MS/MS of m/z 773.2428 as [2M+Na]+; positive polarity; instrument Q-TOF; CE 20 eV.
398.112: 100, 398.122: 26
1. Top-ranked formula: C18H21N3O4S
